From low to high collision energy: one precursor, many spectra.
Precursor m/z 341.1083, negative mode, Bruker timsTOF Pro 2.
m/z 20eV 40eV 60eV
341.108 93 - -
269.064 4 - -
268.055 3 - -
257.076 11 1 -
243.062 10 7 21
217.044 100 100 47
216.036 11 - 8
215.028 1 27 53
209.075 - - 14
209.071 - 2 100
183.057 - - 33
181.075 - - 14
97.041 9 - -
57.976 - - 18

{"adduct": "[M-H]-", "formula": "C17H18N4O2S", "smiles": "CCc1nnc(C(C)Sc2nc(=O)c(C)c(-c3ccccc3)[nH]2)o1"}
